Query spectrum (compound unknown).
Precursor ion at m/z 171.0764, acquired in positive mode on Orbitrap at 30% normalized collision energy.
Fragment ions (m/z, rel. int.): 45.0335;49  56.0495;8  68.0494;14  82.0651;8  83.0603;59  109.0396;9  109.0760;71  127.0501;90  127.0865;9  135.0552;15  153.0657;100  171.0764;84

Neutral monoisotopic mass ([M+H]+): 171.0764 - 1.0073 = 170.0691 Da
Neutral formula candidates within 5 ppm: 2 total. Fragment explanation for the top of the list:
C7H10N2O3 -0.1 ppm, 97%
C5H12F2N2S +1.2 ppm, 2%
Evidence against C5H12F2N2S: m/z 153.0657 is matched only by C7H9N2O2+ from C7H10N2O3.
The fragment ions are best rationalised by C7H10N2O3 (delta -0.1 ppm, RDBE 4).
What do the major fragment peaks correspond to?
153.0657 C7H9N2O2+, loss of water (H2O)
135.0552 C7H7N2O+, loss of two waters (H4O2)
127.0865 C6H11N2O+, loss of carbon dioxide (CO2)
127.0501 C5H7N2O2+, loss of C2H4O
109.0760 C6H9N2+, loss of CH2O3
109.0396 C5H5N2O+, loss of C2H6O2
83.0603 C4H7N2+, loss of C3H4O3
45.0335 C2H5O+, loss of C5H6N2O2
Which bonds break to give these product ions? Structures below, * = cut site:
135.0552 *CCn1ncc(C(*)=O)c1C
127.0865 *c1cnn(CCO)c1C
127.0501 *n1ncc(C(=O)O)c1C
109.0760 *CCn1ncc(*)c1C
Thus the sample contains 1-(2-hydroxyethyl)-5-methyl-1H-pyrazole-4-carboxylic acid (C7H10N2O3), drawn as Cc1c(C(=O)O)cnn1CCO.
